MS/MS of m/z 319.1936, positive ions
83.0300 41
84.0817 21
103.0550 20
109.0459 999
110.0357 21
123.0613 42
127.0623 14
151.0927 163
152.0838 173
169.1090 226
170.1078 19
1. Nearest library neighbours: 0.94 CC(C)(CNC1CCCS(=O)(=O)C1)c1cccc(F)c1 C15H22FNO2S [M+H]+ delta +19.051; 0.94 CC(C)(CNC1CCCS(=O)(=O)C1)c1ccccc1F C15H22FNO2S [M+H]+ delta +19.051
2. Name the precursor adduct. [M+H]+
3. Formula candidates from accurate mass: C19H27ClN2 (+0.1 ppm), C17H23FN4O (+2.3 ppm), C10H20F2N10 (+7.2 ppm); 17 CHNOPSFCl formulas within 10 ppm
4. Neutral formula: C17H23FN4O
5. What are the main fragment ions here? 169.1090 C7H13N4O+, 152.0838 C7H10N3O+, 151.0927 C10H12F+, 109.0459 C7H6F+
6. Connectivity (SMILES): Cc1c(C(=O)NC(c2ccccc2F)C(C)C)nnn1C(C)C
7. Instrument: Bruker timsTOF Pro 2
8. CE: stepped 20/40/60 eV
9. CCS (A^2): 176.9
